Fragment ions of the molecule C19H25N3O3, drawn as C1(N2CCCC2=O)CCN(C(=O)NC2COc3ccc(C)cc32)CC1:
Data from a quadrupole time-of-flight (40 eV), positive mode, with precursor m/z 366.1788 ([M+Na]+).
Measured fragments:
- 77.0388   4 <C6H5+>
- 105.0335   61 <C7H5O+>
- 131.0597   6 <C8H7N2+>
- 132.0680   7 <C8H8N2+>
- 133.0281   11
- 133.0760   41 <C8H9N2+>
- 135.0443   5
- 151.0394   3
- 161.0710   60 <C9H9N2O+>
- 162.0787   19 <C9H10N2O+>
- 191.1148   100 <C9H16N2NaO+>
- 192.1102   5 <C8H15N3NaO+>
- 199.0068   81
- 234.1181   6
- 234.1234   8 <C12H16N3O2+>
- 366.1780   46 <C19H25N3NaO3+>
